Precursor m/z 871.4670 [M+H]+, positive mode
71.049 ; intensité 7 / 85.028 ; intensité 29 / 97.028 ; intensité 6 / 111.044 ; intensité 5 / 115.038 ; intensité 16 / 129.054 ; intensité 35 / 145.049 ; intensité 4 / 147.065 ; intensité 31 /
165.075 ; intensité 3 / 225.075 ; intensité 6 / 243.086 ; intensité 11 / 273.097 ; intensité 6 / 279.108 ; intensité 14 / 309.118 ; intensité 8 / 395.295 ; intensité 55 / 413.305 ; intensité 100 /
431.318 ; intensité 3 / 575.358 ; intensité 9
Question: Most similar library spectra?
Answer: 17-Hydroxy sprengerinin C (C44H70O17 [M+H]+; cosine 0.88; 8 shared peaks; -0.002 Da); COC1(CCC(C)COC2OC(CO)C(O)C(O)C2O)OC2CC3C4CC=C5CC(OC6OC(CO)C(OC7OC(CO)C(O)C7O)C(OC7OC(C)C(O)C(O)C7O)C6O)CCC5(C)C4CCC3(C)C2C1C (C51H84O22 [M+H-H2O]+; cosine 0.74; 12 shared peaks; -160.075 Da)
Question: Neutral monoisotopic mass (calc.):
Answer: 870.4613
Question: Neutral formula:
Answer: C44H70O17
Question: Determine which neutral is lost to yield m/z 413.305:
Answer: C17H30O14
Question: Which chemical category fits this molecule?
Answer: Steroids and steroid derivatives
Question: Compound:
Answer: PolyphyllinH
Question: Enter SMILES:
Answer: CC1CCC2(OC1)OC1CC3C4CC=C5CC(OC6OC(CO)C(OC7OC(CO)C(O)C7O)C(O)C6OC6OC(C)C(O)C(O)C6O)CCC5(C)C4CCC3(C)C1(O)C2C
Question: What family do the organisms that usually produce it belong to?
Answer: Melanthiaceae
Question: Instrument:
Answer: Orbitrap ID-X
Question: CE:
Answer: 20% (normalized)
